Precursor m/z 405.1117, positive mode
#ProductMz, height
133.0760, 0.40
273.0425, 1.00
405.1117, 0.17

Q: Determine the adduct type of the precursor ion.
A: [M+H]+
Q: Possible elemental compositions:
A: C10H22FN6O6PS (+0.3 ppm), C22H17ClN4O2 (+1.0 ppm), C18H10F2N10 (-3.4 ppm), C13H23Cl2FN4O5 (+3.6 ppm), C13H22ClF5O6 (+4.7 ppm); 100 CHNOPSFCl formulas within 5 ppm
Q: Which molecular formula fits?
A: C22H17ClN4O2
Q: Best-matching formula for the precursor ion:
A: C22H18ClN4O2+
Q: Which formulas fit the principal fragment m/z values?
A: 133.0760 C8H9N2+
Q: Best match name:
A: 3-(4-CHLOROPHENYL)-N-(4-ACETAMIDOPHENYL)IMIDAZO[1,2-A]PYRIDINE-2-CARBOXAMIDE
Q: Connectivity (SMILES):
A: CC(=O)Nc1ccc(NC(=O)c2nc3ccccn3c2-c2ccc(Cl)cc2)cc1
Q: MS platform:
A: Orbitrap ID-X
Q: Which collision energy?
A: 20% (normalized)
